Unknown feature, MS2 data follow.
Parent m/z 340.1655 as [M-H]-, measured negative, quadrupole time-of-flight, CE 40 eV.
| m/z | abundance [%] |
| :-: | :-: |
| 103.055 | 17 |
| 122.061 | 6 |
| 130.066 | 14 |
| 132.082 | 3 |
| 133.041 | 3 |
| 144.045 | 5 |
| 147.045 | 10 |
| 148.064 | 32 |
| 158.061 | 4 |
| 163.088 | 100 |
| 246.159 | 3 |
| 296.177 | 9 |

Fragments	163.088 C9H11N2O-, 148.064 C8H8N2O-, 147.045 C9H7O2-, 130.066 C9H8N-, 103.055 C8H7-
Formula	C19H23N3O3
Rdbe	10
Groups	carboxylic acid; amide; benzene ring; pyrazole
Name	2-[2-(1,3,5-trimethyl-1H-pyrazol-4-yl)propanoyl]-1,2,3,4-tetrahydroisoquinoline-8-carboxylic acid
Smiles	Cc1nn(C)c(C)c1C(C)C(=O)N1CCc2cccc(C(=O)O)c2C1
